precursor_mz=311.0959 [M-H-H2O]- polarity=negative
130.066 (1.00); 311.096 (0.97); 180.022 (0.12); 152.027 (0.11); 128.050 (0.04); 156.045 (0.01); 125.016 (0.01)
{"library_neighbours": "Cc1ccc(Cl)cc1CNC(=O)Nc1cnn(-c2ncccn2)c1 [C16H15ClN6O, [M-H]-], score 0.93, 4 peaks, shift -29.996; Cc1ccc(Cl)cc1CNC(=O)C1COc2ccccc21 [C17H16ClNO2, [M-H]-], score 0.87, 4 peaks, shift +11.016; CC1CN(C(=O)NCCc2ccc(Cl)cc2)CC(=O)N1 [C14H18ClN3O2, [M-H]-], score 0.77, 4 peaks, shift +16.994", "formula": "C18H19ClN2O2", "groups": "alcohol; urea; benzene ring; aryl chloride", "smiles": "Cc1cc(CNC(=O)NC2c3ccccc3CC2O)ccc1Cl", "instrument": "Bruker timsTOF Pro 2", "collision_energy": "20/40/60 eV combined", "ccs": "181.3"}
